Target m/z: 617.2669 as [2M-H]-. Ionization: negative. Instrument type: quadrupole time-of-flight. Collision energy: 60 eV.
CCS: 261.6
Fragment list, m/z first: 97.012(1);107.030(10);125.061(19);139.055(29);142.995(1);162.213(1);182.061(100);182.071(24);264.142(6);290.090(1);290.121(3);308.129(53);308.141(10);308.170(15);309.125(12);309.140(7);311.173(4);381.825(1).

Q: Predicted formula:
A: C16H20FNO4
Q: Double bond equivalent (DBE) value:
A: 7
Q: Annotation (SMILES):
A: COCc1cc(C(=O)NC2CCC(C(=O)O)CC2)ccc1F
Q: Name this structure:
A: 4-[4-fluoro-3-(methoxymethyl)benzamido]cyclohexane-1-carboxylic acid
